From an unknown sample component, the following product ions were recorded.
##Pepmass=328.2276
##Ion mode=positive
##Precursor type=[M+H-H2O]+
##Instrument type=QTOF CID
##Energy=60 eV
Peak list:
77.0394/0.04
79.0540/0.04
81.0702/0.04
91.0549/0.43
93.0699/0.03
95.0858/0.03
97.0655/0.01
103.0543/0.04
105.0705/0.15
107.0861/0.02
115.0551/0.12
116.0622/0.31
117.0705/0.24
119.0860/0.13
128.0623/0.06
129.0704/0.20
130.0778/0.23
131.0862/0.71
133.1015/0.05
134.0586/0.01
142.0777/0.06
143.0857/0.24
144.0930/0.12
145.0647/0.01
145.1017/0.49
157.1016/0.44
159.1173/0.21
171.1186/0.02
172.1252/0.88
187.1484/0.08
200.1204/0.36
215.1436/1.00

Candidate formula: C21H31NO3. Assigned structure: CC1(C)CCC(C)(C)c2cc(C(=O)NCC3(O)CCOCC3)ccc21.
